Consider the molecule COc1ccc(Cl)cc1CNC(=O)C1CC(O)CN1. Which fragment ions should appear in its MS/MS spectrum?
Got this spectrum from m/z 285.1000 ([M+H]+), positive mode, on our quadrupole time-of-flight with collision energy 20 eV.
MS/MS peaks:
285.1007(35.5) "C13H18ClN2O3+"
240.0796(10.0) "C12H15ClNO2+"
172.0530(24.9) "C8H11ClNO+"
155.0265(100.0) "C8H8ClO+"
125.0161(2.1) "C7H6Cl+"
86.0611(50.8) "C4H8NO+"
